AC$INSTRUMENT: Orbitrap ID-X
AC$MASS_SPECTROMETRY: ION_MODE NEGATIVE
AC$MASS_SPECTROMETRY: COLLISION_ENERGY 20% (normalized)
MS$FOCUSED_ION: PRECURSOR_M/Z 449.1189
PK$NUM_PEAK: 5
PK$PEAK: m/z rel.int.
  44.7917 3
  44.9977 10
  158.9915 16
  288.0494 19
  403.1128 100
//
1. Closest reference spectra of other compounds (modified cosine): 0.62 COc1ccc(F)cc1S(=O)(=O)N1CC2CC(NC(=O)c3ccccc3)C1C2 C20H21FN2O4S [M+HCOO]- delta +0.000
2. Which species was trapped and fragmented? [M+HCOO]-
3. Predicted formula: C20H21FN2O4S
4. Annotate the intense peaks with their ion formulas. 403.1128 C20H20FN2O4S-
5. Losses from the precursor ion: CH2O2 (formic acid from the adduct) to 403.1128
6. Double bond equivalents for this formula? 11
7. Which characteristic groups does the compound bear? amide, sulfone, methoxy, benzene ring, indole, aryl fluoride
8. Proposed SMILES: c12ccccc1c(S(=O)(=O)c1ccc(F)cc1)cn2CC(=O)NCCCOC
